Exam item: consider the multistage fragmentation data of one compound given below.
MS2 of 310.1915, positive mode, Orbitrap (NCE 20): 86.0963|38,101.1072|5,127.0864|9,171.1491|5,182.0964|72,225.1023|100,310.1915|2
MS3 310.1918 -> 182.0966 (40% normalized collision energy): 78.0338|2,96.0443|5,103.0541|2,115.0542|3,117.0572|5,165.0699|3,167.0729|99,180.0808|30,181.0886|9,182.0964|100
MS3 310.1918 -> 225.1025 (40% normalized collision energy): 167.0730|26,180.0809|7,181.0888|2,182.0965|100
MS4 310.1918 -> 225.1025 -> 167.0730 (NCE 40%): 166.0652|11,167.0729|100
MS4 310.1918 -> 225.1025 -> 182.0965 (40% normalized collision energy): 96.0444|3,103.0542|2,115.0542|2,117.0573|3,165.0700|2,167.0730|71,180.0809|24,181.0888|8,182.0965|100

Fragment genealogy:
C19H24N3O+ -(C6H12N2O)-> C13H12N+
C19H24N3O+ -(C5H11N)-> C14H13N2O+ -(CHNO)-> C13H12N+
In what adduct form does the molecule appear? [M+H]+
Q: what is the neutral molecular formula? C19H23N3O
SMILES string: O=C(NC(Cc1ccccn1)c1ccccc1)N1CCCCC1
